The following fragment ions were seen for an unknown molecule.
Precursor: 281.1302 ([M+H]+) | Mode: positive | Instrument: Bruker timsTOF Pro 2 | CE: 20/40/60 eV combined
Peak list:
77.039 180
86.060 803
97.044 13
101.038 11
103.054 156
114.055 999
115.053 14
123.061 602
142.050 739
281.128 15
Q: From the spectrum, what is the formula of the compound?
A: C14H17FN2O3
Q: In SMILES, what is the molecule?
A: c1c(CNC(=O)CN2CCOCC2=O)ccc(C)c1F
